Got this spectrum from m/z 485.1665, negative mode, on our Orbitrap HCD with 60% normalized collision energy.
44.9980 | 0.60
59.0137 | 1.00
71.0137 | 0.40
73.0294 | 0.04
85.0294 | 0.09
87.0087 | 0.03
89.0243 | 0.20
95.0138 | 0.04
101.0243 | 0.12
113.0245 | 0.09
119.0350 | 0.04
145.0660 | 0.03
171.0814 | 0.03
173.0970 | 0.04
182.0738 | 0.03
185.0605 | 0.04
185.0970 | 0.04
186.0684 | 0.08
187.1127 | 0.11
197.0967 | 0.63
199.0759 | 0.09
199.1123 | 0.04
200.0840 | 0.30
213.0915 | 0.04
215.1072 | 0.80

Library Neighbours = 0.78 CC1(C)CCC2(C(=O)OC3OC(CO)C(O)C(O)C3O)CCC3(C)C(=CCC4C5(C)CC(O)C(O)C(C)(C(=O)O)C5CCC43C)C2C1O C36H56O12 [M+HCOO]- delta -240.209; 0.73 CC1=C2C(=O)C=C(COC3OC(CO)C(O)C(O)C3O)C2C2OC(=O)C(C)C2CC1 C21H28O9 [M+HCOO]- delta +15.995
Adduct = [M+HCOO]-
Neutral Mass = 440.1682
Formula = C21H28O10
Fragments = 215.1072 C14H15O2-, 200.0840 C13H12O2-, 197.0967 C14H13O-, 101.0243 C4H5O3-, 89.0243 C3H5O3-, 71.0137 C3H3O2-, 59.0137 C2H3O2-, 44.9980 CHO2-
Class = Organooxygen compounds / Carbohydrates and carbohydrate conjugates
Smiles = CC1=C2C(=O)C=C(COC3OC(CO)C(O)C(O)C3O)C2C2OC(=O)C(C)C2C(O)C1
Name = Cichorioside B
Main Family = Asteraceae
